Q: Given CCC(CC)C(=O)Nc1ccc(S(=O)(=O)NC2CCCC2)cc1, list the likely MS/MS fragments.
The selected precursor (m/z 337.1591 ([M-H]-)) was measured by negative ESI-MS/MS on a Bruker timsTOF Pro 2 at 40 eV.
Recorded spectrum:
337.158 267
239.085 38
205.111 59
189.116 999
181.991 43
134.024 38
118.029 108
92.050 26
CCS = 199.3
